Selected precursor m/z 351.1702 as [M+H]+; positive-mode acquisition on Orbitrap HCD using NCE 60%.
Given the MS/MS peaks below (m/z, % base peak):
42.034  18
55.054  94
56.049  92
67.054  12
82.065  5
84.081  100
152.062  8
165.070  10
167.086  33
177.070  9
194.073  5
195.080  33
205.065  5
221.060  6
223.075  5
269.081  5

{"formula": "C21H22N2O3", "smiles": "COc1ccccc1-c1cccc2cc(C(=O)NC3CCNCC3)oc12"}
